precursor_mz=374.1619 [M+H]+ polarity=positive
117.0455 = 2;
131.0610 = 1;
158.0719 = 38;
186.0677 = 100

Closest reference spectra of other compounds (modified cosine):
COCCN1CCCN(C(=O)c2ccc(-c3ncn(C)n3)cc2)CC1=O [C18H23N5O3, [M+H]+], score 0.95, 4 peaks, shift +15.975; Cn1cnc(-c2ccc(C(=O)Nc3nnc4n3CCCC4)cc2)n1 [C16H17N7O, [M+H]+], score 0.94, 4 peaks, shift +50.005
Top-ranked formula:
C21H19N5O2
What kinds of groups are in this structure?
amide; lactam; benzene ring; pyrrolidine
Putative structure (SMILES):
Cc1nnc(-c2ccc(C(=O)N3CCC4(C3)C(=O)Nc3ccccc34)cc2)[nH]1
Instrument:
Bruker timsTOF Pro 2
Which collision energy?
40 eV
Collision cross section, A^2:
195.2
